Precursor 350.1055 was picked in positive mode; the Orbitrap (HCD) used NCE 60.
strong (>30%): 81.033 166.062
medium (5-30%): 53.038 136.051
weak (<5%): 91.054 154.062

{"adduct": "[M+H]+", "neutral_mass": "349.0984", "precursor_ion": "C17H20NO5S+", "fragments": "166.062 C9H10O3+; 81.033 C5H5O+; 53.038 C4H5+", "formula": "C17H19NO5S", "rdbe": "9", "groups": "lactam, methoxy, thioether, benzene ring, furan", "smiles": "COc1cc(C2SCC(=O)N2Cc2ccco2)cc(OC)c1OC"}
